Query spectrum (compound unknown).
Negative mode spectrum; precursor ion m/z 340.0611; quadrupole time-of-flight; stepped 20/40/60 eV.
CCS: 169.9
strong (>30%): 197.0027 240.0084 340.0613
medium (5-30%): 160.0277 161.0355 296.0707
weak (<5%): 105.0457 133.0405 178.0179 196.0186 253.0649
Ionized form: [M-H]-
Which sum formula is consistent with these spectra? C13H15N3O6S
Structure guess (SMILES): CC(CNS(=O)(=O)c1ccc2[nH]c(=O)[nH]c(=O)c2c1)CC(=O)O
